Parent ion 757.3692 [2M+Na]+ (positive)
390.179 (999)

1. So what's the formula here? C21H25N3O3
2. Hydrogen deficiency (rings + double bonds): 11
3. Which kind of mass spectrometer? Bruker timsTOF Pro 2
4. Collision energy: stepped 20/40/60 eV
5. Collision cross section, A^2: 265.7
